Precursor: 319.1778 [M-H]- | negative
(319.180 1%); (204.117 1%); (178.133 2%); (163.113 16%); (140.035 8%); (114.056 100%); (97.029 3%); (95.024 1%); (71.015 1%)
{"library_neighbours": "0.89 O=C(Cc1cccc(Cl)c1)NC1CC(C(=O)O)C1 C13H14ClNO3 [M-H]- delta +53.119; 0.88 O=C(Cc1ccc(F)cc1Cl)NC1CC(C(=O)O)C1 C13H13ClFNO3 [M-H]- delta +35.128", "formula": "C16H24N4O3", "groups": "carboxylic acid, urea, pyrazole", "smiles": "Cn1cc(NC(=O)NC2CC(C(=O)O)C2)c(C2CCCCC2)n1", "instrument": "Bruker timsTOF Pro 2", "collision_energy": "40 eV", "ccs": "185.3"}
